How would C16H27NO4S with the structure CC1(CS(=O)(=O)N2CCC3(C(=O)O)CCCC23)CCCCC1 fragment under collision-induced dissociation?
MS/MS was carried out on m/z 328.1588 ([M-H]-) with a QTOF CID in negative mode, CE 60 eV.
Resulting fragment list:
(63.963,45),(64.971,100)
(78.974,40),(91.982,96)
(154.087,22),(175.077,2)
(175.079,5),(175.084,2)
(190.090,31)
Ion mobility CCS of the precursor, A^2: 176.8
